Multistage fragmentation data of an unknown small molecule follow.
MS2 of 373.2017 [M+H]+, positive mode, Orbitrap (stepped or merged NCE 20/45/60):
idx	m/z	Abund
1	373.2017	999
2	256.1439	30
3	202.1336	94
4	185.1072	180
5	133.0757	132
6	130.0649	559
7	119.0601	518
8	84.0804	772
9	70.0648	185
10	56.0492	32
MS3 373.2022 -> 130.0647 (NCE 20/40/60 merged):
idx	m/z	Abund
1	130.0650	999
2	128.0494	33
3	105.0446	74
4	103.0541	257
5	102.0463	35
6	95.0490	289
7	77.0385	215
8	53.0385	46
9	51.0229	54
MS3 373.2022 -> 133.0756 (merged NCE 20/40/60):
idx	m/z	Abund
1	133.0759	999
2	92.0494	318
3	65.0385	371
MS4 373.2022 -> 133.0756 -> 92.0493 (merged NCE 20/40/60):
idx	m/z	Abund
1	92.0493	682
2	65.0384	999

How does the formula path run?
C23H25N4O+ -(C14H17N3O)-> C9H8N+
C23H25N4O+ -(C15H16N2O)-> C8H9N2+ -(C2H3N)-> C6H6N+
{"formula": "C23H24N4O", "smiles": "O=C(CCn1ccc2ccccc21)N1CCCCC1c1nc2ccccc2[nH]1"}
